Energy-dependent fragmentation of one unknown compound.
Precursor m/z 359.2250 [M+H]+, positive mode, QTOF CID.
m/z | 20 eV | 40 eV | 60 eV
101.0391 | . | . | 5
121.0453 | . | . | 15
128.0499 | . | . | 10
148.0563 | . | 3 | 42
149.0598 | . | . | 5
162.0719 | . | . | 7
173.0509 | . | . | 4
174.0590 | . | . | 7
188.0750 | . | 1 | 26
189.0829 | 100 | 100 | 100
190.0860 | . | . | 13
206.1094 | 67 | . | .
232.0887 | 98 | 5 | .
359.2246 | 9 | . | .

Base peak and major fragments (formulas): 232.0887 C12H11FN3O+, 206.1094 C11H13FN3+, 189.0829 C11H10FN2+, 188.0750 C11H9FN2+
Molecular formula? C20H27FN4O
Putative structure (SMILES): Cn1ccnc1C(NC(=O)NC1CCCCCCC1)c1cccc(F)c1
Identify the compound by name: 1-cyclooctyl-3-[(3-fluorophenyl)(1-methyl-1H-imidazol-2-yl)methyl]urea
